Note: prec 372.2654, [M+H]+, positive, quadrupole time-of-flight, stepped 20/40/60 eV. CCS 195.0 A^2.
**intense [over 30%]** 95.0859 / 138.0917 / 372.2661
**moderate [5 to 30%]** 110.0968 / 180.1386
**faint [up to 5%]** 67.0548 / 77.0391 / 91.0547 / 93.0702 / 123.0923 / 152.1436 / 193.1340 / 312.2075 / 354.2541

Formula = C22H33N3O2
Smiles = Cc1ccc(NC(=O)C(C)C)cc1NC(=O)C1CC2CCC(C1)N2C(C)C
